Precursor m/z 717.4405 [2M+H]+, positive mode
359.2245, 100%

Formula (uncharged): C20H27FN4O. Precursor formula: C40H55F2N8O2+. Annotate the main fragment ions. 359.2245 C20H28FN4O+. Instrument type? Bruker timsTOF Pro 2. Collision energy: 20 eV. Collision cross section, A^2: 264.5.
